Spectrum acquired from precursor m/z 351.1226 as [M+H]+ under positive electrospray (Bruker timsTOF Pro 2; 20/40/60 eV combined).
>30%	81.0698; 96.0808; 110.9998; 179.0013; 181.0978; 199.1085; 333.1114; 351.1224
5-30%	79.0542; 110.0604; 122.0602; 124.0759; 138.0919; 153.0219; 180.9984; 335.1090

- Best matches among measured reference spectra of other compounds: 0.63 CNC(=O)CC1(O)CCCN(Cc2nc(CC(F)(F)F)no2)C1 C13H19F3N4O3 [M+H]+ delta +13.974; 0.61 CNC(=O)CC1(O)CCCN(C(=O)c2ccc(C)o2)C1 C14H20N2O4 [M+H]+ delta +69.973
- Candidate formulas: C11H22ClF3N4OS (-0.5 ppm), C16H19ClN4O3 (+2.2 ppm), C18H19FO6 (-3.6 ppm), C11H19ClF4N4O2 (+5.9 ppm); 101 CHNOPSFCl formulas within 10 ppm
- Formula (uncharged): C16H19ClN4O3
- Which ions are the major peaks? 333.1114 C16H18ClN4O2+, 179.0013 C8H4ClN2O+, 110.9998 C6H4Cl+
- In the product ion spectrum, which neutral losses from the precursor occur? H2O (water) to 333.1114
- Groups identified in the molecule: amide; alcohol; benzene ring; piperidine; aryl chloride
- Output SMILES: CNC(=O)CC1(O)CCCN(c2nc(-c3cccc(Cl)c3)no2)C1
